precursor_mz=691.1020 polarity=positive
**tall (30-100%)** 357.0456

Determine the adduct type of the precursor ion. [2M+Na]+. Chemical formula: C14H14N4O2S2. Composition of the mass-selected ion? C28H28N8NaO4S4+. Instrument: Bruker timsTOF Pro 2. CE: 20 eV. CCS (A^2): 235.8.
